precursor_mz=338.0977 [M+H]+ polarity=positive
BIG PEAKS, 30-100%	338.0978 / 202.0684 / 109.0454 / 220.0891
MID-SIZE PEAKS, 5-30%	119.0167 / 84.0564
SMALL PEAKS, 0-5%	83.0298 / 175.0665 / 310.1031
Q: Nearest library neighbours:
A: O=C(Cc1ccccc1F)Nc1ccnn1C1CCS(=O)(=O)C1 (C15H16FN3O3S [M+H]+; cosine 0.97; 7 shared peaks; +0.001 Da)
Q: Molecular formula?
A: C15H16FN3O3S
Q: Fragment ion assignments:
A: 220.0891 C11H11FN3O+, 119.0167 C4H7O2S+, 109.0454 C7H6F+, 84.0564 C3H6N3+
Q: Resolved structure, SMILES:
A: O=C(Cc1cccc(F)c1)Nc1ccnn1C1CCS(=O)(=O)C1
Q: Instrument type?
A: Bruker timsTOF Pro 2
Q: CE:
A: 20/40/60 eV combined
Q: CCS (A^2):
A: 174.6
